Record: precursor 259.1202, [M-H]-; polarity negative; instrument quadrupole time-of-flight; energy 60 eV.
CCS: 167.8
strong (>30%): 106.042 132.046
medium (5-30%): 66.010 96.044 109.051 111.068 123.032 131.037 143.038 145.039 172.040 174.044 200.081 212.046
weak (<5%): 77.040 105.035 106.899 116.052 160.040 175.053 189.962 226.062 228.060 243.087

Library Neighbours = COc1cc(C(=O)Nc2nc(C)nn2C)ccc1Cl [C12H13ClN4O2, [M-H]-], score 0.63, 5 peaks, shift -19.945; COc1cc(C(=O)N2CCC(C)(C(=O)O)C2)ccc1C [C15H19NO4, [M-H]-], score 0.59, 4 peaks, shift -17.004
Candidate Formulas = C13H16N4O2 (+0.6 ppm), C8H19F3N4S (-3.0 ppm), C12H20O6 (+5.7 ppm); 12 CHNOPSFCl formulas within 10 ppm
Formula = C13H16N4O2
Name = N-(1,3-dimethyl-1H-1,2,4-triazol-5-yl)-3-methoxy-4-methylbenzamide
Smiles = COc1cc(C(=O)Nc2nc(C)nn2C)ccc1C
